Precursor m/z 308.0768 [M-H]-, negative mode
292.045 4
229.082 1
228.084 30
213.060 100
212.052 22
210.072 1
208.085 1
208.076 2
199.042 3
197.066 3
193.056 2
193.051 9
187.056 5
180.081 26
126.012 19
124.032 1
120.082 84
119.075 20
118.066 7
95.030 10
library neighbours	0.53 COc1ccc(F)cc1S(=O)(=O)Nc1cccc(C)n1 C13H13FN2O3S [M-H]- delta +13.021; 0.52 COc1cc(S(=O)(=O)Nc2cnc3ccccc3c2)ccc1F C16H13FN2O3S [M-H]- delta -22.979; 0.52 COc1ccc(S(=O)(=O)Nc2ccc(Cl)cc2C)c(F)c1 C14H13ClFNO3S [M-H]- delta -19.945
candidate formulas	C15H16FNO3S (+1.9 ppm), C11H15N7S2 (+3.4 ppm), C9H12N9O2P (-3.5 ppm), C10H16F5NO2S (+6.1 ppm); 49 CHNOPSFCl formulas within 10 ppm
formula	C15H16FNO3S
fragments	120.082 C8H10N-, 118.066 C8H8N-, 95.030 C6H4F-
smiles	CCc1ccc(NS(=O)(=O)c2cc(F)ccc2OC)cc1
instrument	Bruker timsTOF Pro 2
collision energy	60 eV
ccs	168.2
